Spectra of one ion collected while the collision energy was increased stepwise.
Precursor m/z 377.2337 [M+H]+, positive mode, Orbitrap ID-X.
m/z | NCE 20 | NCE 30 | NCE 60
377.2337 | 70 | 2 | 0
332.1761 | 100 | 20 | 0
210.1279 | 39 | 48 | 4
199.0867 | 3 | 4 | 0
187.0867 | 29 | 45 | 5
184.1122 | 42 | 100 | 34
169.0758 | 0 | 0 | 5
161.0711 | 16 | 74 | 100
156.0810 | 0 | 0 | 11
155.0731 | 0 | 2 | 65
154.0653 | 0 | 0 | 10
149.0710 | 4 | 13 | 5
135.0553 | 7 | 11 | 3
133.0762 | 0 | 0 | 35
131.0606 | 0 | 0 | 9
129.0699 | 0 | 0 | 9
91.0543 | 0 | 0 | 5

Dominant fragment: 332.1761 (C21H22N3O+) at low energy, 161.0711 (C9H9N2O+) at high energy.
fragments: 332.1761 C21H22N3O+, 210.1279 C15H16N+, 187.0867 C11H11N2O+, 184.1122 C13H14N+, 161.0711 C9H9N2O+, 156.0810 C11H10N+, 155.0731 C11H9N+, 154.0653 C11H8N+
formula: C23H28N4O
smiles: CCc1cccc2c(C3CCN(c4ncccc4C(=O)N(C)C)CC3)c[nH]c12
